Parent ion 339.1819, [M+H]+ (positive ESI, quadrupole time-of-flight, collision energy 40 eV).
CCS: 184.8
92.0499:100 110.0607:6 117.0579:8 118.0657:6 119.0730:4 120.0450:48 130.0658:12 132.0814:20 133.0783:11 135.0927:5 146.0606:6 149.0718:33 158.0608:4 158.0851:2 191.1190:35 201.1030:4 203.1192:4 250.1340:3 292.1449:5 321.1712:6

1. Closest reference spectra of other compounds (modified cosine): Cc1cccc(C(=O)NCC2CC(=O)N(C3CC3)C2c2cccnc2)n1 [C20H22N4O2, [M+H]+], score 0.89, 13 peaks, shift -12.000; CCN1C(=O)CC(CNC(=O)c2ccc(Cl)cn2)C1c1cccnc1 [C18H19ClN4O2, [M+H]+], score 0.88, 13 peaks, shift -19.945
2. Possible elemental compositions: C12H22N10S (-1.0 ppm), C19H22N4O2 (+1.0 ppm), C11H26N6O4S (+3.0 ppm), C9H23FN10OS (-4.4 ppm); 39 CHNOPSFCl formulas within 10 ppm
3. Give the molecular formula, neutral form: C19H22N4O2
4. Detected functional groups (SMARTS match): amide; lactam; pyridine
5. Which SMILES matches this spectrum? O=C(NCC1CC(=O)N(CC)C1c1cccnc1)c1cccc(C)n1
